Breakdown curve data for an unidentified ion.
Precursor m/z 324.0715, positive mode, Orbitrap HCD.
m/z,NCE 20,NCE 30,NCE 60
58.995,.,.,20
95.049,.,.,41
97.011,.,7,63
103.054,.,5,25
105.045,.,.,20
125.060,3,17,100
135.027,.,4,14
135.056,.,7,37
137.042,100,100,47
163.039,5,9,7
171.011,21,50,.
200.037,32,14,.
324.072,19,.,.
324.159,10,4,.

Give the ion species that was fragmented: [M+H]+
What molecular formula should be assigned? C15H17NO3S2
Structure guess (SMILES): COc1cccc(S(=O)(=O)N2CCC(c3cccs3)C2)c1
